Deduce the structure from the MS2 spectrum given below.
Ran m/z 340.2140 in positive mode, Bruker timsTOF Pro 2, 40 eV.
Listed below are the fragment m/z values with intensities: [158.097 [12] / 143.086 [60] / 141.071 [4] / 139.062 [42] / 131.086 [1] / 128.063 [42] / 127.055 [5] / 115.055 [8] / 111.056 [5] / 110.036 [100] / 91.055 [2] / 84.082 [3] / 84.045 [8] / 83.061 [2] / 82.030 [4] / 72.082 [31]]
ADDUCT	[M+H]+
FORMULA	C19H25N5O
SMILES	Cn1cc(C(=O)N2CCC(c3ccccc3)(N3CCCC3)CC2)nn1
